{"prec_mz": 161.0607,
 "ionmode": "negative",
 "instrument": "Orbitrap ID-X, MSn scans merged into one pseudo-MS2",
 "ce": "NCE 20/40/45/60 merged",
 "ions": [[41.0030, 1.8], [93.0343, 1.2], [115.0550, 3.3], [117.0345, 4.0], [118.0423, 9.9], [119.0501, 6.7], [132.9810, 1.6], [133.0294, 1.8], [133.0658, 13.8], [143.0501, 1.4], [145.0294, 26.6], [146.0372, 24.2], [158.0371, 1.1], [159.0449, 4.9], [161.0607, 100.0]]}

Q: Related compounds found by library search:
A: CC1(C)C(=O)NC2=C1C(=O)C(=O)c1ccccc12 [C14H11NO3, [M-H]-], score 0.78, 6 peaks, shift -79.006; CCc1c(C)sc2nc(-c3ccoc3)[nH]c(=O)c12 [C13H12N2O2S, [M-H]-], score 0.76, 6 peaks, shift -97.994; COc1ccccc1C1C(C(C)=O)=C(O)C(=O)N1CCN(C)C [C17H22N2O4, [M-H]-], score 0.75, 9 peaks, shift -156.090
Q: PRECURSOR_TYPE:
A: [M-H]-
Q: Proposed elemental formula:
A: C10H10O2
Q: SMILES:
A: O=C1CCCc2c(O)cccc21
Q: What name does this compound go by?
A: 5-Hydroxy-1-tetralone
